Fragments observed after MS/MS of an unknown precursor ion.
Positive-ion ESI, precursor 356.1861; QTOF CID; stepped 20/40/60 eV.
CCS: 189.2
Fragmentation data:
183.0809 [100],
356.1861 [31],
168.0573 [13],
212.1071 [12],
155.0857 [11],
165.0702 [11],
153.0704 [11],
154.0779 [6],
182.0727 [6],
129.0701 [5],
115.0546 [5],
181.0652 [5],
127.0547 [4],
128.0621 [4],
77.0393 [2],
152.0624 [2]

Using [M+H]+, the arithmetic 356.1861 - 1.0073 gives 355.1788 Da for M.
We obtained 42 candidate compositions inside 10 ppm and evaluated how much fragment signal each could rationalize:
C12H27FN5O4P +1.0 ppm, 78%
C21H25NO4 +1.3 ppm, 99%
C19H22FN5O -5.7 ppm, 99%
C21H26ClN3 -7.6 ppm, 90%
C17H21N7O2 +8.9 ppm, 99%
Both C21H25NO4 and C17H21N7O2 account for the product ions equally. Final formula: C21H25NO4 (+1.3 ppm, RDBE 10).
Top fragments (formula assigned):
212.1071 C14H14NO+, loss of C7H12O3
183.0809 C13H11O+, loss of C8H15NO3
168.0573 C12H8O+, loss of C9H18NO3
165.0702 C13H9+, loss of C8H17NO4
155.0857 C12H11+, loss of C9H15NO4
154.0779 C12H10+, loss of C9H16NO4
153.0704 C12H9+, loss of C9H17NO4
Substructures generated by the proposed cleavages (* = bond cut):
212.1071 *CNCc1cccc(Oc2ccccc2)c1
183.0809 *Cc1cccc(Oc2ccccc2)c1
168.0573 *c1cccc(Oc2ccccc2)c1
Verdict: O=C(O)C(CNCc1cccc(Oc2ccccc2)c1)C1CCOCC1 (formula C21H25NO4).
